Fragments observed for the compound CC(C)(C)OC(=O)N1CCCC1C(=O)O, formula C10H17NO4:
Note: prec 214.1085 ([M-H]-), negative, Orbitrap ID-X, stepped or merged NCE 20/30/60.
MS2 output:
LOW ABUNDANCE (0-5%) at m/z 57.0341; 60.9926; 66.0344.
LESS ABUNDANT (5-30%) at m/z 40.0188; 73.0654; 112.0038; 112.0402.
ABUNDANT (30-100%) at m/z 114.0557; 140.0351; 214.1086.
